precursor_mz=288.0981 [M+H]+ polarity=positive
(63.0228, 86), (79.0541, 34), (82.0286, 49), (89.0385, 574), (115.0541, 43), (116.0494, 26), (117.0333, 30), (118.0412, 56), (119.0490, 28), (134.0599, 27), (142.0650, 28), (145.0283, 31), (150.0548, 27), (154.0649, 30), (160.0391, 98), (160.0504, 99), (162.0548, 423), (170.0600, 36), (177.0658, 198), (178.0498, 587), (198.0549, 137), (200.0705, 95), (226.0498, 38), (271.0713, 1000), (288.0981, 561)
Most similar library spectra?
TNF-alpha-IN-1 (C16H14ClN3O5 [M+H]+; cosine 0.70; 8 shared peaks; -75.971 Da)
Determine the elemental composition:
C14H13N3O4
rdbe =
10
What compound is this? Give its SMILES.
NCc1cccc2c1C(=O)N(C1CCC(=O)NC1=O)C2=O
Name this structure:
4-(aminomethyl)-2-(2,6-dioxopiperidin-3-yl)isoindoline-1,3-dione
Instrument:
Orbitrap ID-X, MSn scans merged into one pseudo-MS2
Collision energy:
stepped or merged NCE 20/30/40/60
